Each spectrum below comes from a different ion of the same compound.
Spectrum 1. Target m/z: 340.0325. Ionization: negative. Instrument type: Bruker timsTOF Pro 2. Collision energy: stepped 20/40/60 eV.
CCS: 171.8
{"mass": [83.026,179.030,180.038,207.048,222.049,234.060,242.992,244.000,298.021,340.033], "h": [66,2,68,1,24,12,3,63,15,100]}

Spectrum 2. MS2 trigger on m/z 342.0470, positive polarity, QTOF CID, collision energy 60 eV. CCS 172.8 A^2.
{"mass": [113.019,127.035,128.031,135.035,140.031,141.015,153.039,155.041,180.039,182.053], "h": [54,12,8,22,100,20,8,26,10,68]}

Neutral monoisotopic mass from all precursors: 341.0398 from 340.0325 as [M-H]-; 341.0397 from 342.0470 as [M+H]+.
Elemental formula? C12H9F2N5O3S
Product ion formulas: from the [M-H]- precursor, 298.021 C10H6F2N5O2S-, 244.000 C8H4F2N3O2S-, 180.038 C8H4F2N3-
Structure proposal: Cc1nc(CS(=O)(=O)c2nc(-c3cc(F)cc(F)c3)n[nH]2)no1
